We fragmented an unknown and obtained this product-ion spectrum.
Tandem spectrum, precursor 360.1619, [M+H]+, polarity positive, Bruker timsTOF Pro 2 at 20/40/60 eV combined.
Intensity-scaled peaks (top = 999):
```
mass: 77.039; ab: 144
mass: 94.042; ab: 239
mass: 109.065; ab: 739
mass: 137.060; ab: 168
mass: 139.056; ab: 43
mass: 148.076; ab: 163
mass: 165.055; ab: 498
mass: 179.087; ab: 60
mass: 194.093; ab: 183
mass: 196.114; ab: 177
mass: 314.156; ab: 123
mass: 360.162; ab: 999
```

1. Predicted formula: C20H22FNO4
2. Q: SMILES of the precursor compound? COc1cccc(C(C(=O)O)N2CCC(c3ccc(OC)c(F)c3)C2)c1
